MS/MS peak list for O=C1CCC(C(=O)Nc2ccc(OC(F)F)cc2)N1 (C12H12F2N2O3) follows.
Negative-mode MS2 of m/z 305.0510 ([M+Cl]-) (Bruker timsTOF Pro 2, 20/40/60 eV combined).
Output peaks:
abundant (>30%)	269.0747
less abundant (5-30%)	107.0388 138.0356 158.0428
low abundance (<5%)	82.0304 118.0300 134.0251
Ion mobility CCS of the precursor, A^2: 233.4
